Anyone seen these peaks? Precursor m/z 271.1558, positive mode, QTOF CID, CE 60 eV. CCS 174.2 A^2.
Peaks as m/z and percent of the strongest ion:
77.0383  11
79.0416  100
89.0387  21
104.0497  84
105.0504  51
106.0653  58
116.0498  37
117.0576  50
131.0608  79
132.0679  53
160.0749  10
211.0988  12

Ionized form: [M+H]+. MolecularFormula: C15H18N4O. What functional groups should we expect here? amide, pyridine, pyrazole. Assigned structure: O=C(CC1CCCC1)Nc1cc(-c2ccncc2)n[nH]1. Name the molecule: 2-cyclopentyl-N-[3-(pyridin-4-yl)-1H-pyrazol-5-yl]acetamide.
